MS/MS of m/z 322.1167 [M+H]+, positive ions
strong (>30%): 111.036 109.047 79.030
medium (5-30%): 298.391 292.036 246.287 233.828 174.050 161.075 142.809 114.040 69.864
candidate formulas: C16H14F3N3O (+1.6 ppm), C16H20ClN3S (+8.6 ppm), C15H22Cl2FNO (+9.9 ppm); 51 CHNOPSFCl formulas within 10 ppm
formula: C16H14F3N3O
fragments: 111.036 C5H4FN2+
smiles: O=C(NC1CCCc2cc(F)ccc21)c1cc(C(F)F)ncn1
instrument: Bruker timsTOF Pro 2
collision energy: 60 eV
ccs: 251.5
